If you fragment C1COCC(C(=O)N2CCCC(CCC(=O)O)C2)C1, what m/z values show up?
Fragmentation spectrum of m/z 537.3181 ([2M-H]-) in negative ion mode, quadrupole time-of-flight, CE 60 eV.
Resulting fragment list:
#1 156.103 | 134
#2 194.156 | 226
#3 224.168 | 81
#4 250.141 | 22
#5 268.157 | 1000
Collision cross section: 227.3
